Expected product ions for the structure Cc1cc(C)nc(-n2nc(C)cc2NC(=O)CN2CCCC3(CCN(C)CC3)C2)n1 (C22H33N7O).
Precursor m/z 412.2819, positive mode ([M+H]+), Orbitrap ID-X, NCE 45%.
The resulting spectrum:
Moderate (5-30%): m/z 124.112 [C8H14N+] 136.112 [C9H14N+] 138.127 [C9H16N+] 152.143 [C10H18N+] 204.124 [C10H14N5+]
Intense (above 30% of base peak): m/z 150.127 [C10H16N+] 178.122 [C11H16NO+] 181.170 [C11H21N2+]
